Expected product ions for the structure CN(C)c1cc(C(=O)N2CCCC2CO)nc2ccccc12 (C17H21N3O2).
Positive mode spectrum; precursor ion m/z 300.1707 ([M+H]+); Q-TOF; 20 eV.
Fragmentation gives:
| m/z | rel. int. |
|---|---|
| 84.0817 | 42 |
| 171.0923 | 72 |
| 217.0980 | 999 |
| 282.1606 | 177 |
| 300.1715 | 849 |
